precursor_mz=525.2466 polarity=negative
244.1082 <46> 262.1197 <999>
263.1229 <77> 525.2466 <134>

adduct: [2M-H]-
formula: C13H17N3O3
fragments: 262.1197 C13H16N3O3-, 244.1082 C13H14N3O2-
groups: carboxylic acid; amide; pyrazole
name: rac-(1R,5R,6S)-6-(4-methyl-1H-pyrazole-3-amido)bicyclo[3.2.0]heptane-3-carboxylic acid
smiles: Cc1c[nH]nc1C(=O)NC1CC2CC(C(=O)O)CC21
instrument: Bruker timsTOF Pro 2
collision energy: 20 eV
ccs: 227.7
